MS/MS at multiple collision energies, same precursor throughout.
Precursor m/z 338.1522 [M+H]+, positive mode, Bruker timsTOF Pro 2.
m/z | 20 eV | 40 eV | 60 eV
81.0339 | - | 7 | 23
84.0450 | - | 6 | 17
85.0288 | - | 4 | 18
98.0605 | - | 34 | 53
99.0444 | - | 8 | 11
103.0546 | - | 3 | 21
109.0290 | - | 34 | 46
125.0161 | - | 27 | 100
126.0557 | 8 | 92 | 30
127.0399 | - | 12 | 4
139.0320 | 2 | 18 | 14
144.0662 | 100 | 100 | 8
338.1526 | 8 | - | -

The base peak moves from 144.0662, C6H10NO3+, at the lowest energy to 125.0161, C7H6Cl+, at the highest.
Formula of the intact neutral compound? C18H24ClNO3. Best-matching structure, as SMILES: CC(C)C(C)(Cc1ccc(Cl)cc1)NC(=O)CC1COC(=O)C1.
